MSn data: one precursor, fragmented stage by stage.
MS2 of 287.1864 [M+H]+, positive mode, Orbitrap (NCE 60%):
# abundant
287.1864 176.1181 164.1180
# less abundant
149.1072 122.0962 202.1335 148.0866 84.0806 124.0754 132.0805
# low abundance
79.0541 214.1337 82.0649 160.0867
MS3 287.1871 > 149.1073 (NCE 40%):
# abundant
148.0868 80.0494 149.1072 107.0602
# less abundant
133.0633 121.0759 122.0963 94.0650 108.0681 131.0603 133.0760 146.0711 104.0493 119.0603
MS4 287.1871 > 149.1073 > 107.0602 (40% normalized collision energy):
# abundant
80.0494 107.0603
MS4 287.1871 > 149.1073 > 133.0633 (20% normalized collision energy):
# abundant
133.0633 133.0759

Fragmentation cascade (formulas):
C16H23N4O+ -(C7H10N2O)-> C9H13N2+ -(C3H6)-> C6H7N2+
- What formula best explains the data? C16H22N4O
- SMILES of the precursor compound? O=C1CC2(CCN(c3ncnc4c3CCCCC4)C2)CN1
